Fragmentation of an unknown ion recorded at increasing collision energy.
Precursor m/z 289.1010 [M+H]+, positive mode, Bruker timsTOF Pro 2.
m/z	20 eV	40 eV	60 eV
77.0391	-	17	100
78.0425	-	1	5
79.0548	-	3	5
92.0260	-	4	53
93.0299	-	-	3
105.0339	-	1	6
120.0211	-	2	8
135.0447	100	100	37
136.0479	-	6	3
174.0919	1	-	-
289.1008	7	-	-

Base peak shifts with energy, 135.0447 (C8H7O2+) first, then 77.0391 (C6H5+) at the top of the ramp.
Question: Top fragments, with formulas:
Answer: 135.0447 C8H7O2+; 92.0260 C6H4O+; 77.0391 C6H5+
Question: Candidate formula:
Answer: C15H16N2O2S
Question: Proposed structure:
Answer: COc1ccccc1C(=O)N(c1nc(C)cs1)C1CC1
